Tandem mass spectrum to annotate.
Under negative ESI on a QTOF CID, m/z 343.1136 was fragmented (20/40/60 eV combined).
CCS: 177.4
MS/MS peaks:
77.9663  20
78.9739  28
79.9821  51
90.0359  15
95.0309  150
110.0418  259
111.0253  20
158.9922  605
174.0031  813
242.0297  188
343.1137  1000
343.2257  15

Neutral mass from [M-H]-: 343.1136 + 1.0073 = 344.1209 Da.
Formula: C15H21FN2O4S, +0.8 ppm, RDBE 6 (one of 78 candidates at 10 ppm).
Diagnostic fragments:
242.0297 C10H9FNO3S-, loss of C5H11NO
174.0031 C6H5FNO2S-, loss of C9H15NO2
158.9922 C6H4FO2S-, loss of C9H16N2O2
95.0309 C6H4F-, loss of C9H16N2O4S
79.9821 H2NO2S-, loss of C15H18FNO2
Q: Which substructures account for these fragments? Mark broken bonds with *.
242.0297 *C(=O)CCCNS(=O)(=O)c1ccc(F)cc1
174.0031 *NS(=O)(=O)c1ccc(F)cc1
158.9922 *S(=O)(=O)c1ccc(F)cc1
95.0309 *c1ccc(F)cc1
Confirmed: CC1CN(C(=O)CCCNS(=O)(=O)c2ccc(F)cc2)CCO1 (C15H21FN2O4S).
